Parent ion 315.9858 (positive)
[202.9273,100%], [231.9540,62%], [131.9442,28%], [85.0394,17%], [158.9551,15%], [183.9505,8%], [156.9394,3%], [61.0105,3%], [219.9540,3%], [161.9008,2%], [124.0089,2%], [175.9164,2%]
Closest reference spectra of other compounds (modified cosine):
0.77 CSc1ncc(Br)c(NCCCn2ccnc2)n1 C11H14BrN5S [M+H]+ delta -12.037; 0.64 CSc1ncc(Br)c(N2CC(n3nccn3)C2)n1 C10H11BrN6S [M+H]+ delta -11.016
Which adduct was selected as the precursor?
[M+H]+
Neutral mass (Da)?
314.9789
Elemental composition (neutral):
C9H10BrN5OS
Assigned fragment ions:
231.9540 C6H7BrN3S+; 202.9273 C5H4BrN2S+; 183.9505 C5H3BrN3+; 158.9551 C4H4BrN2+; 85.0394 C3H5N2O+
Assigned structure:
CSc1ncc(Br)c(NCc2nnc(C)o2)n1
Instrument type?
Orbitrap ID-X
CE:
NCE 60%
